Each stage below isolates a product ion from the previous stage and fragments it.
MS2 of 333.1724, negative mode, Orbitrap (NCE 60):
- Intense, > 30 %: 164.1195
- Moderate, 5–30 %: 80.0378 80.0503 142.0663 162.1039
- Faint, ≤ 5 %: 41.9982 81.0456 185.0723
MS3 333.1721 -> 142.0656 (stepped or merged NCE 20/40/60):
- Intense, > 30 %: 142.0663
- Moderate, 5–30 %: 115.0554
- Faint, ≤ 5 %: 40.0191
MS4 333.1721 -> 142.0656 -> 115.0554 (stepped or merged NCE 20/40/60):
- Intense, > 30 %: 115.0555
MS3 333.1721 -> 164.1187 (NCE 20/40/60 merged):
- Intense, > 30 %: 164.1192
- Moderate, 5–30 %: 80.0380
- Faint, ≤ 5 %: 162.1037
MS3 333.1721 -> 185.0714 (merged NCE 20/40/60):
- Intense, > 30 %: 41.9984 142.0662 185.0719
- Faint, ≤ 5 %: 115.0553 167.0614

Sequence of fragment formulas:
C20H21N4O- -(C10H13N3O)-> C10H8N- -(CHN)-> C9H7-
C20H21N4O- -(C11H7NO)-> C9H14N3-
C20H21N4O- -(C9H12N2)-> C11H9N2O-
1. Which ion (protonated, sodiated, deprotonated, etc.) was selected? [M-H]-
2. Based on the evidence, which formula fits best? C20H22N4O
3. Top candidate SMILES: O=C(c1ccc(-c2ccccc2)[nH]1)N1CCC(Cc2ncc[nH]2)CC1
